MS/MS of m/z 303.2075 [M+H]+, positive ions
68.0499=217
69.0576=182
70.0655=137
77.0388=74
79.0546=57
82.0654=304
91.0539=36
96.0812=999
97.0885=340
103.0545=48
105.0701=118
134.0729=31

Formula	C18H26N2O2
Precursor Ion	C18H27N2O2+
Rdbe	7
Name	N-cyclopropyl-1-[2-(2,6-dimethylphenoxy)ethyl]pyrrolidine-2-carboxamide
Smiles	Cc1cccc(C)c1OCCN1CCCC1C(=O)NC1CC1
Instrument	Bruker timsTOF Pro 2
Collision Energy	60 eV
Ccs	176.4
